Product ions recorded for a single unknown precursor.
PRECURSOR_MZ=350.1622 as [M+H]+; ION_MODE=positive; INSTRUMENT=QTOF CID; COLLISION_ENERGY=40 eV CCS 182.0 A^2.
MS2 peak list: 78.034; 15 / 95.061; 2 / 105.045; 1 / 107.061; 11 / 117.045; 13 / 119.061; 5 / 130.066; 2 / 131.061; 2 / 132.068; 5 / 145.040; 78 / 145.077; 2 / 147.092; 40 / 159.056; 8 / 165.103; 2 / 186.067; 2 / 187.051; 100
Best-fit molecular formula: C19H19N5O2
Title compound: 5-methyl-3-(pyridin-2-yl)-N-[1-(pyridin-2-yl)pyrrolidin-3-yl]-1,2-oxazole-4-carboxamide
In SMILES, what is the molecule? Cc1onc(-c2ccccn2)c1C(=O)NC1CCN(c2ccccn2)C1
